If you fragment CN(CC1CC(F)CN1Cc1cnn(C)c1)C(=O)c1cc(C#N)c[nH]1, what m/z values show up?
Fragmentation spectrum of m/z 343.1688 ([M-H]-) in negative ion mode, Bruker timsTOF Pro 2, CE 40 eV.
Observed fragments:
strong (>30%): 90.0231 104.0386 118.0179 160.0520 [C8H6N3O-]
medium (5-30%): 91.0304 [C5H3N2-] 148.0526 [C7H6N3O-] 161.0599 162.0682 [C8H8N3O-] 321.1461 323.1615 [C17H19N6O-]
weak (<5%): 117.0442 [C7H5N2-] 146.0337
